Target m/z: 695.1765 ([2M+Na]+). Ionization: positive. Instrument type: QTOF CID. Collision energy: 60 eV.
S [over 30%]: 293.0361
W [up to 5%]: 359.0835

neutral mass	336.0932
formula	C19H16N2O2S
precursor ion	C38H32N4NaO4S2+
rdbe	13
